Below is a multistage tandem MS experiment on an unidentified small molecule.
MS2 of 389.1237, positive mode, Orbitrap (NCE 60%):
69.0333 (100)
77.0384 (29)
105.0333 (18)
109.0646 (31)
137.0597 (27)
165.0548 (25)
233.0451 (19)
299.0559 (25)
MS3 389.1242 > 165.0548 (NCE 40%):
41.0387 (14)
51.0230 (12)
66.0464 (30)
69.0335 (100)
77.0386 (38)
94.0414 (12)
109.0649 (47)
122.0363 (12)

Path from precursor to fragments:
C20H21O8+ -(C11H12O5)-> C9H9O3+
{"adduct": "[M+H]+", "formula": "C20H20O8", "class": "Carbonyl compounds", "np_class": "Polyketides > Cyclic polyketides", "smiles": "CC=Cc1occ(C(=O)c2c(OC)cc(OC)cc2C(=O)OC)c(=O)c1OC", "name": "3-O-methylfunicone"}
